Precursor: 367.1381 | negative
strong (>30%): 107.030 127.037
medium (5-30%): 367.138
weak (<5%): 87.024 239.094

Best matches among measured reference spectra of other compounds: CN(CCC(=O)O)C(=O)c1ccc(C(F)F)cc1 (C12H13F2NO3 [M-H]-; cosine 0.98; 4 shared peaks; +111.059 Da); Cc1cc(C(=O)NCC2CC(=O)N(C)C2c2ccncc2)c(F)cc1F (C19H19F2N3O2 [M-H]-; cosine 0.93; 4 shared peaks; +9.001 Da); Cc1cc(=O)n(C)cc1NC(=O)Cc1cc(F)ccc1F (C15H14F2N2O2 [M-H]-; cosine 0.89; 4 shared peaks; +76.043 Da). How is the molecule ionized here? [M-H]-. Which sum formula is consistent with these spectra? C20H18F2N4O. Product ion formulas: 127.037 C7H5F2-; 107.030 C7H4F-; 87.024 C7H3-. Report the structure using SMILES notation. Cc1cc(F)c(C(=O)Nc2ccc(-c3nnc4n3CCCC4)cc2)c(F)c1. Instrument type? Bruker timsTOF Pro 2. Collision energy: 20/40/60 eV combined. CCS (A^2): 200.6.
